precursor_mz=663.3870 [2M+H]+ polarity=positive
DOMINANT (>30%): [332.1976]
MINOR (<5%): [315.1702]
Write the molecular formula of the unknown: C18H25N3O3. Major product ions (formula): 332.1976 C18H26N3O3+. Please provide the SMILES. CCc1cncc(C(=O)N2CCC(C3OCCC3C(N)=O)CC2)c1. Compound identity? (2R,3S)-2-[1-(5-ethylpyridine-3-carbonyl)piperidin-4-yl]oxolane-3-carboxamide. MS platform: Bruker timsTOF Pro 2. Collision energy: 40 eV. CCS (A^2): 255.2.
